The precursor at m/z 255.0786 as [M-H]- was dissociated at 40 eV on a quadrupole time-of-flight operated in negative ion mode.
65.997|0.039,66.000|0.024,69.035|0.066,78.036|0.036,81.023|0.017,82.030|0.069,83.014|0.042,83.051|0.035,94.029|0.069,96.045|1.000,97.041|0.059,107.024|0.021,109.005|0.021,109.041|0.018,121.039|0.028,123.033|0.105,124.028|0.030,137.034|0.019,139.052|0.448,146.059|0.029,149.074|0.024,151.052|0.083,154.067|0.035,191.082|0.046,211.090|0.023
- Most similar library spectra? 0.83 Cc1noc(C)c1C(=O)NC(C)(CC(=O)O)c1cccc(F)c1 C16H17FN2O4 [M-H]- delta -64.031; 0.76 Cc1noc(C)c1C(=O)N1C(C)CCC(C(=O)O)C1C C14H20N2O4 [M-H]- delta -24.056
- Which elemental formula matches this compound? C11H13FN2O4
- Write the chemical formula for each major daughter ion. 191.082 C10H11N2O2-; 151.052 C7H7N2O2-; 139.052 C6H7N2O2-; 97.041 C4H5N2O-; 96.045 C5H6NO-; 94.029 C5H4NO-; 82.030 C4H4NO-; 69.035 C4H5O-
- Structure, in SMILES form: Cc1noc(C)c1C(=O)N1CCC(F)(C(=O)O)C1
- Compound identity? 1-(3,5-dimethyl-1,2-oxazole-4-carbonyl)-3-fluoropyrrolidine-3-carboxylic acid
